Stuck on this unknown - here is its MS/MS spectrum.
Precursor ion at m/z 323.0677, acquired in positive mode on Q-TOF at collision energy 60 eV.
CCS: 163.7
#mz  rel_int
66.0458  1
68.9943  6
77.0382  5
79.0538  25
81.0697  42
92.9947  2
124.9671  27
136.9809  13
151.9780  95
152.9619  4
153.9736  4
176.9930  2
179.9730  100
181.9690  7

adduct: [M+H]+
precursor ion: C12H14F3N2O3S+
fragments: 179.9730 C5HF3NOS+; 151.9780 C4HF3NS+; 136.9809 C5HN2OS+; 81.0697 C6H9+; 79.0538 C6H7+; 77.0382 C6H5+; 68.9943 CF3+
formula: C12H13F3N2O3S
rdbe: 6
groups: carboxylic acid, amide, thiazole, trifluoromethyl
smiles: O=C(O)C1CCC(NC(=O)c2ncsc2C(F)(F)F)CC1
